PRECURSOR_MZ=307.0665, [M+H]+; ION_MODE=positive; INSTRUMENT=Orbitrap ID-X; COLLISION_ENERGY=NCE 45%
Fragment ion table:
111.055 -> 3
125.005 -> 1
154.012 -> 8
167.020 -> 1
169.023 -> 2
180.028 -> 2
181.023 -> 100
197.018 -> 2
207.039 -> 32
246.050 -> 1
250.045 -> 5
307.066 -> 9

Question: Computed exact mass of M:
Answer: 306.0587
Question: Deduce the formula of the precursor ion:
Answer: C13H12FN4O2S+
Question: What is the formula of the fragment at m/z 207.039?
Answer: C10H8FN2S+
Question: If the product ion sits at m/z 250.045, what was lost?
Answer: C2H3NO
Question: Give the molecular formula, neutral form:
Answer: C13H11FN4O2S
Question: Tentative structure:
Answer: C1C(N2C(=O)CNC2=O)CN1c1nc2c(F)cccc2s1
